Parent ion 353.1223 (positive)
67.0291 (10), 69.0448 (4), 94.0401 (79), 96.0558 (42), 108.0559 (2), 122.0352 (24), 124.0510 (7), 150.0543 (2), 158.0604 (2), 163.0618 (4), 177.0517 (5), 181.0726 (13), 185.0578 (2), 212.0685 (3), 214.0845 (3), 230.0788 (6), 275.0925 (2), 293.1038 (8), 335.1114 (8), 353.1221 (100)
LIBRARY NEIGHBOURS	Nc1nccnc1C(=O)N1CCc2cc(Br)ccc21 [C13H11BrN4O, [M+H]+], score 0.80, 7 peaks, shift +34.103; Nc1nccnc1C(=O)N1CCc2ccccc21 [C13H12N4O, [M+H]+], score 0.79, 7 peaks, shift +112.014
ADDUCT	[M+H]+
NEUTRAL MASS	352.1147
FORMULA	C16H15F3N4O2
FRAGMENTS	293.1038 C16H13N4O2+; 181.0726 C7H9N4O2+; 122.0352 C5H4N3O+; 96.0558 C4H6N3+; 94.0401 C4H4N3+
RDBE	10
GROUPS	amide; alcohol; benzene ring; pyrrolidine; trifluoromethyl
SMILES	Nc1nccnc1C(=O)N1CC(O)CC1c1cccc(C(F)(F)F)c1
INSTRUMENT	Bruker timsTOF Pro 2
COLLISION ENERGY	20/40/60 eV combined
CCS	173.7
